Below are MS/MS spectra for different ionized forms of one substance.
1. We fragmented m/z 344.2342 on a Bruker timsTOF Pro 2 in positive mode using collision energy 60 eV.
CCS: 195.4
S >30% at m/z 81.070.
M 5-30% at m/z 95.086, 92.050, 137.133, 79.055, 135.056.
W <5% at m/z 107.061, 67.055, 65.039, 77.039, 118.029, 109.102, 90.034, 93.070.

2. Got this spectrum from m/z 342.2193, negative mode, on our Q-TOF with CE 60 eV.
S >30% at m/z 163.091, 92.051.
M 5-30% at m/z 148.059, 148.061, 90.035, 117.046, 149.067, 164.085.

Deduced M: 343.2269 from 344.2342 as [M+H]+; 343.2266 from 342.2193 as [M-H]-.
1. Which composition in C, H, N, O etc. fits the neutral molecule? C20H29N3O2
2. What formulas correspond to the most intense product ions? from the [M+H]+ precursor, 137.133 C10H17+; 95.086 C7H11+; 92.050 C6H6N+; 81.070 C6H9+; 79.055 C6H7+
3. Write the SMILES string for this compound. Cc1nc(C(=O)N(C)C)ccc1C(=O)NC1CC2CCC1(C)C2(C)C
